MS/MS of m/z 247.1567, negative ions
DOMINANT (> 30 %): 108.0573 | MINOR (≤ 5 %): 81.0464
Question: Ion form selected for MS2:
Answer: [M-H]-
Question: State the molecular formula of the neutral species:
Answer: C13H20N4O
Question: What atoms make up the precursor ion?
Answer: C13H19N4O-
Question: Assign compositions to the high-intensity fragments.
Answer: 108.0573 C5H6N3-; 81.0464 C4H5N2-
Question: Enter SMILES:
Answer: Cc1ncc(NC(=O)NC(C)(C)C2CCC2)cn1
Question: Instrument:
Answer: Bruker timsTOF Pro 2
Question: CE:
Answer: 20 eV
Question: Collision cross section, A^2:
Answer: 165.4
